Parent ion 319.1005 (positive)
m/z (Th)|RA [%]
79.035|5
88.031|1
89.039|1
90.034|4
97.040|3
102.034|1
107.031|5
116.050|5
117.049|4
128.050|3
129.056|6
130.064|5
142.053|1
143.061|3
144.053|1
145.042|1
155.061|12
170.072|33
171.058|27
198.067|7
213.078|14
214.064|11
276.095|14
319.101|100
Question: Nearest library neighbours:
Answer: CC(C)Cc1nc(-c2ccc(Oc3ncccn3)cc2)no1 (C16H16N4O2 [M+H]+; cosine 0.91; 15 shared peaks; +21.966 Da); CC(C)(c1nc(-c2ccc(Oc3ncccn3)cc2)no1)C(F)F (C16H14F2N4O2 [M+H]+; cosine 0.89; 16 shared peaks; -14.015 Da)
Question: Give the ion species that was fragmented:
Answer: [M+H]+
Question: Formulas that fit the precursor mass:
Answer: C15H12F2N4O2 (+1.2 ppm), C18H19FS2 (+6.3 ppm), C10H18F3N2O4P (-7.6 ppm), C14H20Cl2N2O2 (+9.6 ppm); 69 CHNOPSFCl formulas within 10 ppm
Question: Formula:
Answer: C15H12F2N4O2
Question: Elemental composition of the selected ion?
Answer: C15H13F2N4O2+
Question: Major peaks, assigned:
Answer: 213.078 C11H9N4O+; 155.061 C10H7N2+; 79.035 C3H5F2+
Question: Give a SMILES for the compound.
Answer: FC(F)CCc1nc(-c2ccc(Oc3ncccn3)cc2)no1
Question: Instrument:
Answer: Bruker timsTOF Pro 2
Question: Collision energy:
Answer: stepped 20/40/60 eV
Question: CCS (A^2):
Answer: 183.7
